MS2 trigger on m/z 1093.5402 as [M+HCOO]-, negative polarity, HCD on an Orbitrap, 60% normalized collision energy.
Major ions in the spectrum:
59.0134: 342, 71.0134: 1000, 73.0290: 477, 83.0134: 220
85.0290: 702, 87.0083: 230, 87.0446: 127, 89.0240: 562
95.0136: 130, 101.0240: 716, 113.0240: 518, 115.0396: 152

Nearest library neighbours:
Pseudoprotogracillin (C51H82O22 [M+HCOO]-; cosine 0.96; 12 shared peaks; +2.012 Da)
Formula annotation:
C51H84O22
Identify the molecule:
Protodioscin
Suggested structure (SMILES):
C12C(CC3C4CC=C5CC(OC6OC(CO)C(OC7OC(C)C(O)C(O)C7O)C(O)C6OC6OC(C)C(O)C(O)C6O)CCC5(C)C4CCC31C)OC(O)(CCC(C)COC1OC(CO)C(O)C(O)C1O)C2C
Organism(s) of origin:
Tribulus terrestris, Trigonella foenum-graecum, Asparagus officinalis, Dioscorea collettii and others
